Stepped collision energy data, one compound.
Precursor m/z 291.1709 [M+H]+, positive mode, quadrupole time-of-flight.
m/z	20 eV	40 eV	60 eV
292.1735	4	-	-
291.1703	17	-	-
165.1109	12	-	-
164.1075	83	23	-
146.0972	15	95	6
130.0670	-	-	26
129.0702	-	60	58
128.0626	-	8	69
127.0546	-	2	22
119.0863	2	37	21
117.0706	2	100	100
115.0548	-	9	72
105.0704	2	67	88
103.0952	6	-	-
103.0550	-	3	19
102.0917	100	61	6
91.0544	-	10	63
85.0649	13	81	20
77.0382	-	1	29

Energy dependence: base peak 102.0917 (C5H12NO+) at low CE -> 117.0706 (C9H9+) at high CE.
formula: C16H22N2O3
smiles: O=C(NCC1CCCO1)NCC1Cc2ccccc2CO1
